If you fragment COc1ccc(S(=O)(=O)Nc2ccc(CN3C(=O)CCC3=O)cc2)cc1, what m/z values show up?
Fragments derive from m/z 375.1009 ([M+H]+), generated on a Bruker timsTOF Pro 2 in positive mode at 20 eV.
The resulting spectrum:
Ion m/z | I(rel) | ion
---: | ---: | ---:
106.0656 | 58 | C7H8N+
107.0491 | 3 | C7H7O+
123.0450 | 2 | 
171.0119 | 38 | C7H7O3S+
204.0901 | 100 | C11H12N2O2+
276.0703 | 42 | C14H14NO3S+
375.1022 | 2 | C18H19N2O5S+
